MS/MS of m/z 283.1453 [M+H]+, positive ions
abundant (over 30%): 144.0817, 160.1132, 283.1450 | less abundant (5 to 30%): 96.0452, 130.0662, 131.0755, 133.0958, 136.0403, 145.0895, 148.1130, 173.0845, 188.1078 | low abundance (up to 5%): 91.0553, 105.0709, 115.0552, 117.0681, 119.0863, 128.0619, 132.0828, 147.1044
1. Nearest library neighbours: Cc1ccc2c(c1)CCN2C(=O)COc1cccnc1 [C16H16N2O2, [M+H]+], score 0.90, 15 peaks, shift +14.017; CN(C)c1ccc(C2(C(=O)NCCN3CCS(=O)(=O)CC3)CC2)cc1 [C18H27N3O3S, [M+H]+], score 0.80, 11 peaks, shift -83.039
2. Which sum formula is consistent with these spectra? C17H18N2O2
3. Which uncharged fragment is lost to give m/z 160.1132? C6H5NO2
4. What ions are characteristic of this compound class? 91.0553 = benzyl/tropylium
5. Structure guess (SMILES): Cc1cc2c(cc1C)N(C(=O)COc1cccnc1)CC2
6. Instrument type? Bruker timsTOF Pro 2
7. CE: stepped 20/40/60 eV
